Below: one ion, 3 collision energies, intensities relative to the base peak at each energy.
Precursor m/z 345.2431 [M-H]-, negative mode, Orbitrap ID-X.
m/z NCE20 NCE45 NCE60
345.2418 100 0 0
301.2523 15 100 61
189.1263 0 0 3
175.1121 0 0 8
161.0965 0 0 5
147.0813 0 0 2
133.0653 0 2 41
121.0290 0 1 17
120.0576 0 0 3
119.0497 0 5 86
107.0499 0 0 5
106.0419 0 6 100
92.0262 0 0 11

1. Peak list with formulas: 301.2523 C21H33O-, 133.0653 C9H9O-, 121.0290 C7H5O2-, 119.0497 C8H7O-, 106.0419 C7H6O-, 92.0262 C6H4O-
2. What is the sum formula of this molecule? C22H34O3
3. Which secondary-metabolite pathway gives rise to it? Polyketides > Aromatic polyketides > Catechols with side chains
4. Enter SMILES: OC(=O)c1c(O)cccc1CCCCCCCC=CCCCCCC
5. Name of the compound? Ginkgolic acid
6. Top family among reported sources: Ginkgoaceae
